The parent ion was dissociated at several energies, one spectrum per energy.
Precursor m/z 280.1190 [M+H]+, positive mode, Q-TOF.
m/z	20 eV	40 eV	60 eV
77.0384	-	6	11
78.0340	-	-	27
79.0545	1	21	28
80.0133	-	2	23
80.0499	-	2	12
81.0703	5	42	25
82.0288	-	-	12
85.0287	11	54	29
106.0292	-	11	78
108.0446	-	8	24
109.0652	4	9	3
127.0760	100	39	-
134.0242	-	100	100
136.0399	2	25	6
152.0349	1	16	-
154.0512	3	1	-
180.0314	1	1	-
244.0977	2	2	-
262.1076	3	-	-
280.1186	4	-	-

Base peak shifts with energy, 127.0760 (C7H11O2+) first, then 134.0242 (C7H4NO2+) at the top of the ramp.
Major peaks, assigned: 152.0349 C7H6NO3+, 136.0399 C7H6NO2+, 134.0242 C7H4NO2+, 127.0760 C7H11O2+, 108.0446 C6H6NO+, 106.0292 C6H4NO+, 85.0287 C4H5O2+, 82.0288 C4H4NO+
What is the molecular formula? C14H17NO5
Inferred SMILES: c1cc(O)c(C(=O)O)cc1NC(=O)CCC1CCCO1
Chemical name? 2-hydroxy-5-[3-(oxolan-2-yl)propanamido]benzoic acid
